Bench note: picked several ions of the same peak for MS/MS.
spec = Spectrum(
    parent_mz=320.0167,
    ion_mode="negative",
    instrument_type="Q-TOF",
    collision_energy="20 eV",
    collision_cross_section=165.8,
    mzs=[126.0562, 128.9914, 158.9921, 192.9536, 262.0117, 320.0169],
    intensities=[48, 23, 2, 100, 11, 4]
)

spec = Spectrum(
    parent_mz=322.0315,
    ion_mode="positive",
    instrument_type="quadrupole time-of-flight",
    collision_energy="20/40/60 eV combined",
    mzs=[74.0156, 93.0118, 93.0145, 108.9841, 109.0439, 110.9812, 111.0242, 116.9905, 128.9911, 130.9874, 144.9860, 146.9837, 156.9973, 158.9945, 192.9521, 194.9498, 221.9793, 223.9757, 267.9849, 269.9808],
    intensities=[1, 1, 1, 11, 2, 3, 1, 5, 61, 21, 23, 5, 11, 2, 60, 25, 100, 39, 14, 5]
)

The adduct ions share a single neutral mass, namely 321.0240 from 320.0167 as [M-H]-, 321.0242 from 322.0315 as [M+H]+.
FORMULA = C12H13ClFNO4S
FRAGMENTS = from the [M-H]- precursor, 262.0117 C10H10ClFNO2S-; 192.9536 C6H3ClFO2S-; 128.9914 C6H3ClF-; 126.0562 C6H8NO2-
SMILES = O=C(O)CN(CC1CC1)S(=O)(=O)c1ccc(F)cc1Cl
NAME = 2-[N-(cyclopropylmethyl)-2-chloro-4-fluorobenzenesulfonamido]acetic acid
